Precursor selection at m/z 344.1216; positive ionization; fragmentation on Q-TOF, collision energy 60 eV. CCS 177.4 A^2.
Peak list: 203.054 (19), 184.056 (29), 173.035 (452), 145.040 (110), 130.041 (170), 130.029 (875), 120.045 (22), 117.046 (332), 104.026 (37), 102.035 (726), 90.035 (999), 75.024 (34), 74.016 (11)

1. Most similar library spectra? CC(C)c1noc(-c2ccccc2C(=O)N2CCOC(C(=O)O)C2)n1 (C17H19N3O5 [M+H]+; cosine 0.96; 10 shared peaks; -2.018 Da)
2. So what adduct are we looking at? [M+H]+
3. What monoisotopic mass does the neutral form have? 343.1132
4. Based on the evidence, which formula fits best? C18H15F2N3O2
5. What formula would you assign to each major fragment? 173.035 C9H5N2O2+
6. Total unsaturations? 12
7. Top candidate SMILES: CC(C)c1noc(-c2ccccc2C(=O)Nc2ccc(F)cc2F)n1
